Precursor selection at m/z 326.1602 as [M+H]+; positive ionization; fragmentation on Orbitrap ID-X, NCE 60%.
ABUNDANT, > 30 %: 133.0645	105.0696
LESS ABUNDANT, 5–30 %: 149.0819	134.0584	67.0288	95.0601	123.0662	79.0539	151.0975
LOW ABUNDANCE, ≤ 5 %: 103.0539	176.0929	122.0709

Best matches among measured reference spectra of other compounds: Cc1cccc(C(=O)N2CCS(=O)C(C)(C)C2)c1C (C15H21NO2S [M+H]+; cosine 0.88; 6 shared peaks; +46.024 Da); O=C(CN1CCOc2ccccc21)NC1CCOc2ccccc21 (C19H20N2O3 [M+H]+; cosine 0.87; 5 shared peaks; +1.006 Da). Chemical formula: C17H19N5O2. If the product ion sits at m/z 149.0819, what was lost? C10H11NO2. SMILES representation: [nH]1nc2c(c(CC)nn2C)c1NC(=O)C1CCc2cccc(O)c21.
